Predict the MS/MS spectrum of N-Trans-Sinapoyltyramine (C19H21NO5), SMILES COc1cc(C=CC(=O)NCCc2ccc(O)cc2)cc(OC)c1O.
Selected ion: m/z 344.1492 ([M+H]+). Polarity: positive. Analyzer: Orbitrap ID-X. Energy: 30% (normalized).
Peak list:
strong (>30%): 175.0393 207.0656
medium (5-30%): 121.0649 147.0442
weak (<5%): 119.0492
